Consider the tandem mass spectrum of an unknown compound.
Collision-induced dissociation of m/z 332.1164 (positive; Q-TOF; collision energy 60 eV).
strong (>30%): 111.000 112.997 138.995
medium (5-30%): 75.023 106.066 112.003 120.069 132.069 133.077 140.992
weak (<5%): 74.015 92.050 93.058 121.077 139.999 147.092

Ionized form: [M+H]+
Which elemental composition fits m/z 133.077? C8H9N2+
Formula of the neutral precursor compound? C17H18ClN3O2
Enter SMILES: O=C(NCc1cccc(N2CCOCC2)n1)c1ccc(Cl)cc1
Chemical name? 4-chloro-N-{[6-(morpholin-4-yl)pyridin-2-yl]methyl}benzamide
